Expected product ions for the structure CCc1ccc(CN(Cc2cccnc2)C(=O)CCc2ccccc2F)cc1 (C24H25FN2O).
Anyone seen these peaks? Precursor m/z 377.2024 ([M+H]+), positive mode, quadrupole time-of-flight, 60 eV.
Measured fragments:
strong (>30%): 91.055 93.058 94.066 119.086
medium (5-30%): 103.055 107.061 109.045 [C7H6F+] 117.071
CCS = 185.4
